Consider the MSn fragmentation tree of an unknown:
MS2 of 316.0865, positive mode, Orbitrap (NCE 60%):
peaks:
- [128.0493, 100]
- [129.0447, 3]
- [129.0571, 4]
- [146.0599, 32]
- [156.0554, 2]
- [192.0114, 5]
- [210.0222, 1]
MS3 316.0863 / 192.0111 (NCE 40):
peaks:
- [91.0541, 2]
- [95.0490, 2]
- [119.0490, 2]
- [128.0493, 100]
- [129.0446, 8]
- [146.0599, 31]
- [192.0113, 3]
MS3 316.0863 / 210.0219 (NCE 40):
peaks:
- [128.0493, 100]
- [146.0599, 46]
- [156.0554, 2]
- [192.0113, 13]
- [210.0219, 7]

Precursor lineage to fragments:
C14H14N5O2S+, minus C5H8N4 gives C9H6NO2S+
Adduct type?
[M+H]+
So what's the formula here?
C14H13N5O2S
Structure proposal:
O=S(=O)(c1cccc2cccnc12)N1CC(n2nccn2)C1
